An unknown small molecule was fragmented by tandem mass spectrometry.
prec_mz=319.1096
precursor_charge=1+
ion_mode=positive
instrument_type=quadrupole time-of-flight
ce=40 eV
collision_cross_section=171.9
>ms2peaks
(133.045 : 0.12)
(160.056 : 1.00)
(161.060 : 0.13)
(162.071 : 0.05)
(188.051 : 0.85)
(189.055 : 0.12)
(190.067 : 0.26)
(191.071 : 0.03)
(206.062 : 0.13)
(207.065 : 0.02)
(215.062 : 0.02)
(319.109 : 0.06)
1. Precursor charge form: [M+H]+
2. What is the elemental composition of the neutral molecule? C16H15FN2O4
3. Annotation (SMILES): Cc1nc2cc(F)ccc2cc1C(=O)N1CCOCC1C(=O)O
